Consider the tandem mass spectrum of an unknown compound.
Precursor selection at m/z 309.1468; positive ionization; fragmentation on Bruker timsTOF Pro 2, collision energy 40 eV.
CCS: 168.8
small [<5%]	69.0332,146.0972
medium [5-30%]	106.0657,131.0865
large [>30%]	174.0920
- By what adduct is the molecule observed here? [M+H]+
- Best-fit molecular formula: C16H16N6O
- Groups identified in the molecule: lactam; aniline nitrogen; benzene ring; pyrazole; pyrimidine
- Structure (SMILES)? O=C1CCCN1c1ccc(CNc2ncnc3[nH]ncc23)cc1
